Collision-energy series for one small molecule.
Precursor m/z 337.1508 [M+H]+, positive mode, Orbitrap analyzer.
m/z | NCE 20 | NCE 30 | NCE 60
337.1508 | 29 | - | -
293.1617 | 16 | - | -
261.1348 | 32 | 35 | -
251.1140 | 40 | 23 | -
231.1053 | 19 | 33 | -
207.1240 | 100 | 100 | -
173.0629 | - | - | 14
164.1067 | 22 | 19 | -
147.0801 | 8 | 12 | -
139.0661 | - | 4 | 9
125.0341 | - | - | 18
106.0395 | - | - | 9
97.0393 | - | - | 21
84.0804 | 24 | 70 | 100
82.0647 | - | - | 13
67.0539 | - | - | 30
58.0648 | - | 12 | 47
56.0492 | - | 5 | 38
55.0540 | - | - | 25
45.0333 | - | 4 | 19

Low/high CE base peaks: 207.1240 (C10H15N4O+) / 84.0804 (C5H10N+).
Formula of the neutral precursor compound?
C15H20N4O5
Structure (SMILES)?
COCCC(=O)N1CCC(NC(=O)c2cnc(C(=O)O)cn2)CC1
